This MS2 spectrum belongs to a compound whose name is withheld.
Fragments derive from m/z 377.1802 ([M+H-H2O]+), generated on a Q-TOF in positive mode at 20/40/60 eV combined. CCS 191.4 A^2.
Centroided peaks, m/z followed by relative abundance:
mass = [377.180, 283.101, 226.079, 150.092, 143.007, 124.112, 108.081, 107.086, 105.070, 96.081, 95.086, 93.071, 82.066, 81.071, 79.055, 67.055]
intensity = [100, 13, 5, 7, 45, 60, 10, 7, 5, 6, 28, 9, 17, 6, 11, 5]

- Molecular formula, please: C21H28ClFN2O2
- What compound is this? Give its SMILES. O=C(NCC1(c2cccc(Cl)c2F)CCCC1)N1CCC(O)(C2CC2)CC1
